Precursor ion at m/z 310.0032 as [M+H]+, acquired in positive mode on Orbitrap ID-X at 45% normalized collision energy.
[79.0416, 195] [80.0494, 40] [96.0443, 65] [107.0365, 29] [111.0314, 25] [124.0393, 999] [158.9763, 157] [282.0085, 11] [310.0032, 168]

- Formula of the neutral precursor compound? C14H9Cl2NO3
- Top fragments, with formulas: 158.9763 C7H5Cl2+, 124.0393 C6H6NO2+, 96.0443 C5H6NO+, 80.0494 C5H6N+, 79.0416 C5H5N+
- Structure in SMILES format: O=C(COC(=O)c1ccncc1)c1ccc(Cl)c(Cl)c1
